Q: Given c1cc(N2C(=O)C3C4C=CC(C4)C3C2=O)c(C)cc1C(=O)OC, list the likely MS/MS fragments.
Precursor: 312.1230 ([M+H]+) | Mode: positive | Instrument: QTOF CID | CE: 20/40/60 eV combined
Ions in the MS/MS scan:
Peak,m/z,intensité
1,91.0551,13
2,105.0707,9
3,115.0550,8
4,142.0657,7
5,156.0815,9
6,170.0606,13
7,174.0917,6
8,184.0764,11
9,186.0555,9
10,202.0870,64
11,214.0505,44
12,246.0766,100
